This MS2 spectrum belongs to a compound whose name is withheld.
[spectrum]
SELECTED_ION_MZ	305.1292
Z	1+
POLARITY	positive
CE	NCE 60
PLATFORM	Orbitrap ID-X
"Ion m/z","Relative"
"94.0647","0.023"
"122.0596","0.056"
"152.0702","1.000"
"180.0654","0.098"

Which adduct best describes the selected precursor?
[M+H]+
Best-fit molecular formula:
C16H17FN2O3
Identify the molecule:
2-((1,2-dimethyl-4-oxo-1,4-dihydropyridin-3-yl)oxy)-N-(2-fluorobenzyl)acetamide
Any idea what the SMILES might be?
Cc1c(OCC(=O)NCc2ccccc2F)c(=O)ccn1C
